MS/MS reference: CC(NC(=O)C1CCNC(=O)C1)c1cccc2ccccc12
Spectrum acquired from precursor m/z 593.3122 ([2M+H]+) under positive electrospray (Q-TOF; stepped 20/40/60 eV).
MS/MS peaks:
intense (over 30%): 155.0863 297.1606 143.0824 | moderate (5 to 30%): 126.0559 | faint (up to 5%): 593.3124 169.0981
Ion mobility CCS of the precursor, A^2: 230.9
